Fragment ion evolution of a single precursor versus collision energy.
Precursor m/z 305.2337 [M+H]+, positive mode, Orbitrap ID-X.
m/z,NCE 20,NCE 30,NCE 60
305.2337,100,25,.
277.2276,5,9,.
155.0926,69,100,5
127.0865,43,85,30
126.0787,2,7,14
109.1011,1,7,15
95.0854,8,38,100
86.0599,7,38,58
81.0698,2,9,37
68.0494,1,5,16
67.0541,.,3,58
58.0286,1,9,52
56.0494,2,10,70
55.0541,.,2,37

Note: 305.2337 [C17H29N4O+] is the top peak at low CE, replaced by 95.0854 [C7H11+] once the energy is high.
1. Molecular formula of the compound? C17H28N4O
2. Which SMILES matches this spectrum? n1nccn1C1COCC1NC1CCC2(CCCCC2)CC1
3. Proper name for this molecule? (3R,4S)-N-{spiro[5.5]undecan-3-yl}-4-(1H-1,2,3-triazol-1-yl)oxolan-3-amine
